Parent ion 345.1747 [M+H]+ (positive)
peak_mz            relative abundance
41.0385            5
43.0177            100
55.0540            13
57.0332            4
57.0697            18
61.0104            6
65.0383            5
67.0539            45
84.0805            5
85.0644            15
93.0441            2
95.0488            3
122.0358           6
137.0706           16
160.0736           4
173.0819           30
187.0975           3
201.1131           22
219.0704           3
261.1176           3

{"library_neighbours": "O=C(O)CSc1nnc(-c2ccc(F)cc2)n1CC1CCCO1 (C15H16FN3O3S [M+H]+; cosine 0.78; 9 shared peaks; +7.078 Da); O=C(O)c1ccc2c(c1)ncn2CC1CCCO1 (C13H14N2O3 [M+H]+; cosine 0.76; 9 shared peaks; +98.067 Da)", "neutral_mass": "344.1671", "candidate_formulas": "C19H30Cl2O (+0.2 ppm), C18H24N4OS (+1.0 ppm), C10H28N6O3S2 (+2.9 ppm), C15H22F6N2 (-3.8 ppm), C16H29N2O2PS (-3.8 ppm); 26 CHNOPSFCl formulas within 5 ppm", "formula": "C18H24N4OS", "fragments": "173.0819 C9H9N4+; 67.0539 C5H7+; 43.0177 C2H3O+", "diagnostic_ions": "57.0697 = butyl cation", "groups": "thioether, benzene ring", "smiles": "CC1CN(c2nnc(-c3ccccc3)n2CC2CCCO2)CCS1", "name": "2-methyl-4-{4-[(oxolan-2-yl)methyl]-5-phenyl-4H-1,2,4-triazol-3-yl}thiomorpholine", "instrument": "Orbitrap ID-X", "collision_energy": "NCE 60"}
